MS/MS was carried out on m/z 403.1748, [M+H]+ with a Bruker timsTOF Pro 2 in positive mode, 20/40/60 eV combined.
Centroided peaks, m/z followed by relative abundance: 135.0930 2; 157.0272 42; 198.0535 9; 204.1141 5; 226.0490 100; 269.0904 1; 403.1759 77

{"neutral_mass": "402.1667", "precursor_ion": "C21H22F3N4O+", "fragments": "226.0490 C11H7F3NO+; 204.1141 C11H14N3O+; 198.0535 C10H7F3N+", "formula": "C21H21F3N4O", "rdbe": "12", "groups": "amide; aniline nitrogen; benzene ring; pyridine; indole; piperazine; trifluoromethyl", "smiles": "Cc1ccnc(N2CCN(C(=O)c3cc4cc(C(F)(F)F)ccc4n3C)CC2)c1", "name": "1-methyl-2-[4-(4-methylpyridin-2-yl)piperazine-1-carbonyl]-5-(trifluoromethyl)-1H-indole"}
